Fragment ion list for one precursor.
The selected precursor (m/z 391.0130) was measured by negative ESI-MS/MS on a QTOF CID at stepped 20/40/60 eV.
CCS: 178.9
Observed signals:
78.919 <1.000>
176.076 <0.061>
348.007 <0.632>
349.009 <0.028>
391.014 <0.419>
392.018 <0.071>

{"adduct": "[M-H]-", "formula": "C14H18BrFN2O3S", "smiles": "CC1(CNS(=O)(=O)c2cc(C(N)=O)c(F)cc2Br)CCCC1"}
